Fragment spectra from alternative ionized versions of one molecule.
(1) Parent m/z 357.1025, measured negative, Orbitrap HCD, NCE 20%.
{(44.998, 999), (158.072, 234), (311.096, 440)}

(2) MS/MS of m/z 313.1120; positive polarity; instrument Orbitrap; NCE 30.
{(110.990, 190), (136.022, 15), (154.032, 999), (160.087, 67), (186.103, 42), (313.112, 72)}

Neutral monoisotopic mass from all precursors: 312.1043 from 357.1025 as [M+HCOO]-; 312.1047 from 313.1120 as [M+H]+.
Elemental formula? C16H16N4OS. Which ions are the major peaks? from the [M+H]+ precursor, 186.103 C11H12N3+; 160.087 C9H10N3+; 154.032 C7H8NOS+; 110.990 C5H3OS+. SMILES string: C(=O)(NCCn1nc(-c2cccnc2)cc1C)c1ccsc1.
